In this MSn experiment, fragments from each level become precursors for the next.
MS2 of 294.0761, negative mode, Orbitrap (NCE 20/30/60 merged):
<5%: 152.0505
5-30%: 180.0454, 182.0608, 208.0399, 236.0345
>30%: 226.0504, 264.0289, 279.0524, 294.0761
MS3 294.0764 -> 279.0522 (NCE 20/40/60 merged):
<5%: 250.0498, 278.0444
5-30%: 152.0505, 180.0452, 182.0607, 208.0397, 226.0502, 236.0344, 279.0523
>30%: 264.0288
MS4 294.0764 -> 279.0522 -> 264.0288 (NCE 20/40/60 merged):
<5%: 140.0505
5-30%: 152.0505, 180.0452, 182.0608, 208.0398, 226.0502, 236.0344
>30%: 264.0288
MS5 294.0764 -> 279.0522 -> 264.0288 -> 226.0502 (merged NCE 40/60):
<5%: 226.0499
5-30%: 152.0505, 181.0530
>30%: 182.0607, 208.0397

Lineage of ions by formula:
C17H12NO4- -(CH3)-> C16H9NO4- -(CH3)-> C15H6NO4-
1. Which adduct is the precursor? [M-H]-
2. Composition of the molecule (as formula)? C17H13NO4
3. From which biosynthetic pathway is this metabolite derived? Alkaloids; Tyrosine alkaloids
4. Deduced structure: COc1c(OC)c(O)c2c3c(cc4ccccc42)NC(=O)c13
5. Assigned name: Piperolactam D
